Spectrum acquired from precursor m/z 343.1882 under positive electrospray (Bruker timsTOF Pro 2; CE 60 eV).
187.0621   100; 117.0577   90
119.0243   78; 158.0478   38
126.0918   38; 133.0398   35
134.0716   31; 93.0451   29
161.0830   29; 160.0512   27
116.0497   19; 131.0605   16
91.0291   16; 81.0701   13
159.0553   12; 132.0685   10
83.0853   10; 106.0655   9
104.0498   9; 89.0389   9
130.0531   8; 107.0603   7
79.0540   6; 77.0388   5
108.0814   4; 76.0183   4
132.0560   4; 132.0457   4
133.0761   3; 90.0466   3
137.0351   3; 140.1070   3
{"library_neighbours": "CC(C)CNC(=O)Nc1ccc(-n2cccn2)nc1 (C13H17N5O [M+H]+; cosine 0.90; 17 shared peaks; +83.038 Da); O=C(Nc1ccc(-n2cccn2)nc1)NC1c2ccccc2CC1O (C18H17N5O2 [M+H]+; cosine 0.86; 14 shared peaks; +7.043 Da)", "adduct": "[M+H]+", "candidate_formulas": "C17H22N6O2 (+1.5 ppm), C16H26F4O3 (-2.6 ppm), C14H26N6O2S (-8.4 ppm), C15H32Cl2N2O2 (-9.2 ppm), C17H27FN2O2S (+9.3 ppm); 46 CHNOPSFCl formulas within 10 ppm", "formula": "C17H22N6O2", "fragments": "187.0621 C9H7N4O+; 126.0918 C7H12NO+; 119.0243 C6H3N2O+", "smiles": "CNC(=O)C1CCC(NC(=O)Nc2ccc(-n3cccn3)nc2)CC1"}
